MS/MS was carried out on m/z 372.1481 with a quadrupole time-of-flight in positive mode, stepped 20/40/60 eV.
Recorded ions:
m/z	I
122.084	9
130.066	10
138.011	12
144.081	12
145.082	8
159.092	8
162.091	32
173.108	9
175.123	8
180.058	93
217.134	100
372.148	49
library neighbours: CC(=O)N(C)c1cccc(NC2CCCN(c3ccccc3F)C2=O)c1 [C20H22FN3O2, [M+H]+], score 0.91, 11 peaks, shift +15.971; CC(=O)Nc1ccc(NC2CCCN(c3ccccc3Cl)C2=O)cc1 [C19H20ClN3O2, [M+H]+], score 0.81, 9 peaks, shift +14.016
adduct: [M+H]+
formula: C20H22ClN3O2
fragments: 217.134 C13H17N2O+; 180.058 C10H11ClN+; 173.108 C11H13N2+; 162.091 C10H12NO+; 144.081 C10H10N+; 138.011 C7H5ClN+; 130.066 C9H8N+; 122.084 C7H10N2+
smiles: CC(=O)N(C)c1cccc(NC2CCCN(c3ccccc3Cl)C2=O)c1
name: N-(3-{[1-(2-chlorophenyl)-2-oxopiperidin-3-yl]amino}phenyl)-N-methylacetamide
